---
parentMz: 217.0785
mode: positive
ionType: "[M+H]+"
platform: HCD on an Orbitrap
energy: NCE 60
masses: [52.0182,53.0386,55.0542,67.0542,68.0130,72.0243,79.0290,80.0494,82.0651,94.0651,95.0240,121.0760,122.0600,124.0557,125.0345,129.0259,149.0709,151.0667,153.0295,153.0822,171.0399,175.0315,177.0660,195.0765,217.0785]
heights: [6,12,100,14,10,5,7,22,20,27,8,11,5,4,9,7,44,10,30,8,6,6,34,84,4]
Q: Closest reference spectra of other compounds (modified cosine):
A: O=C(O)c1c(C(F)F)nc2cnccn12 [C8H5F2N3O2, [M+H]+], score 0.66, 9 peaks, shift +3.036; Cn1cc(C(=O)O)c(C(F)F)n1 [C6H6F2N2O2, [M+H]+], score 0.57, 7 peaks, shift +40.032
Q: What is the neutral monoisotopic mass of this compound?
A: 216.0710
Q: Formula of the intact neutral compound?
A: C9H10F2N2O2
Q: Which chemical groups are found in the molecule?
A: carboxylic acid, imidazole
Q: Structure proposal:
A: O=C(O)c1c(C(F)F)nc2n1CCCC2
